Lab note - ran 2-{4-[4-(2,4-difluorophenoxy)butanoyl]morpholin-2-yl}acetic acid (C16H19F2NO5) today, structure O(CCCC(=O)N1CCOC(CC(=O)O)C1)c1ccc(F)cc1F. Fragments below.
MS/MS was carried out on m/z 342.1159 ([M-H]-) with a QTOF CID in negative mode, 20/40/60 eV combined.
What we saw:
	89.0030 <6>
	109.0089 <6>
	129.0160 <100>
	144.0664 <7>
	342.1157 <36>
